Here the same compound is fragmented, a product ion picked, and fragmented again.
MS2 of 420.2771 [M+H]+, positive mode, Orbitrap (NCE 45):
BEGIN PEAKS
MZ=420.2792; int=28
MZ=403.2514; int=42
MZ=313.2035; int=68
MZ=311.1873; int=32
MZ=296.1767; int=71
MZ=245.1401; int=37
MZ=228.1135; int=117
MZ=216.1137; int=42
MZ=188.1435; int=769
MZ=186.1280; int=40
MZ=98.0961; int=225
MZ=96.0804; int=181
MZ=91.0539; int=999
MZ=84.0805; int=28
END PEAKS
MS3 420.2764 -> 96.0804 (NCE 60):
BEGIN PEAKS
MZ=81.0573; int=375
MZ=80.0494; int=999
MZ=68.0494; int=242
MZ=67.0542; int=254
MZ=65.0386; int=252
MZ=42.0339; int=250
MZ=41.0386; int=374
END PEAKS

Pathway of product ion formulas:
C25H34N5O+ -(C19H24N4O)-> C6H10N+
{"formula": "C25H33N5O", "class": "Organoheterocyclic compounds > Piperidines > Benzylpiperidines", "smiles": "CC1CN(CC2CCN(Cc3ccccc3)CC2)C(=O)N(c2cccc(C(=N)N)c2)C1"}
